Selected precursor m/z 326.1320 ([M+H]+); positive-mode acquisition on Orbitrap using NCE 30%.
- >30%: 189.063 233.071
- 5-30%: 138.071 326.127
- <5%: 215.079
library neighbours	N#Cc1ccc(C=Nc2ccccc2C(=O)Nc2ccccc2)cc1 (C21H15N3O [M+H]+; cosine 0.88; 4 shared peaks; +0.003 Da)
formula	C18H19N3OS
rdbe	11
smiles	COc1ccc(NC(=S)NCCc2c[nH]c3ccccc23)cc1
